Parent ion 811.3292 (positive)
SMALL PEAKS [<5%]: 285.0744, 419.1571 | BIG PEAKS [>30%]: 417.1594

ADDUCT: [2M+Na]+
FORMULA: C23H23FN2O3
INSTRUMENT: Bruker timsTOF Pro 2
COLLISION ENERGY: stepped 20/40/60 eV
CCS: 263.1
